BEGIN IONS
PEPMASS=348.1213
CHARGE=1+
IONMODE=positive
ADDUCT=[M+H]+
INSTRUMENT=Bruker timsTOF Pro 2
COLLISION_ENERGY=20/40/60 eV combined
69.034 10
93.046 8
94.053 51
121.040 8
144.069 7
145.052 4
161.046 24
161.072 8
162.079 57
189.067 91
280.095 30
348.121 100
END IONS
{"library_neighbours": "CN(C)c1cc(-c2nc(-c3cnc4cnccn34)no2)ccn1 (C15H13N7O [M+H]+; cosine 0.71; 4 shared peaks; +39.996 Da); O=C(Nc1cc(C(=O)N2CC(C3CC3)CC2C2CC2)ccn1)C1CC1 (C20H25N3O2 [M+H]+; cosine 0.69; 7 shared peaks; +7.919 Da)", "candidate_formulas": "C17H13N7O2 (+2.7 ppm), C9H17F4N7OS (-3.2 ppm), C12H19FN5O4P (-5.3 ppm), C11H18ClN7O4 (+9.1 ppm), C8H23Cl2N9S (-9.8 ppm); 77 CHNOPSFCl formulas within 10 ppm", "formula": "C17H13N7O2", "smiles": "O=C(Nc1cc(-c2nc(-c3cnc4cnccn34)no2)ccn1)C1CC1", "name": "N-[4-(3-{imidazo[1,2-a]pyrazin-3-yl}-1,2,4-oxadiazol-5-yl)pyridin-2-yl]cyclopropanecarboxamide"}
